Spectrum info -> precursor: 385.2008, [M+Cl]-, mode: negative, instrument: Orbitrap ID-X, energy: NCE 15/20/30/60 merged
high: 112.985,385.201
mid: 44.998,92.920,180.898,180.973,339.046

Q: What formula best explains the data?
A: C18H30N4O3
Q: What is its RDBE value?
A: 6
Q: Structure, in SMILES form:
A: o1nc(C)c(NC(=O)NCC2(N3CCOCC3)CCCCC2)c1CC
